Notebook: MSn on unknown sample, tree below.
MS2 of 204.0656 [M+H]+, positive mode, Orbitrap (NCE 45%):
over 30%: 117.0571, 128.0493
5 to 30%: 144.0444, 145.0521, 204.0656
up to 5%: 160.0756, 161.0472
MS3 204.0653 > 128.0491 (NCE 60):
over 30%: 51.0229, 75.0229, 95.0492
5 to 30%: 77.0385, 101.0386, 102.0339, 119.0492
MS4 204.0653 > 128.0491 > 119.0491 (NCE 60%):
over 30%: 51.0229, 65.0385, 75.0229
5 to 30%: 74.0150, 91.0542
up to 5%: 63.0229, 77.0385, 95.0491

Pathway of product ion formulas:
C11H10NO3+ -(C2H4O3)-> C9H6N+
1. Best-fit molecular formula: C11H9NO3
2. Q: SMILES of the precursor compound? COc1cnc2ccccc2c1C(=O)O
